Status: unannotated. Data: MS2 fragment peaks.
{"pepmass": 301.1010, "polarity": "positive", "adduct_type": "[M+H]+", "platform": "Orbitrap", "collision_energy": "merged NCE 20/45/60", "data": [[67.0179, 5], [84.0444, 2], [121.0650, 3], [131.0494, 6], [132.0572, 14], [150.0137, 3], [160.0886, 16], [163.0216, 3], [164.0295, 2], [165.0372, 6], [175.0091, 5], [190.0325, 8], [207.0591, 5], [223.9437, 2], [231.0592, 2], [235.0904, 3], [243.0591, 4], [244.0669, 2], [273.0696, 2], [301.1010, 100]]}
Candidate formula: C16H16N2O2S. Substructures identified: benzene ring; thiazole; pyrimidine. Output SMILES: CCOc1ccc(-c2c(C)sc3nc(=O)cc(C)n23)cc1. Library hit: 3-(4-ethoxyphenyl)-2,5-dimethyl-7H-[1,3]thiazolo[3,2-a]pyrimidin-7-one.
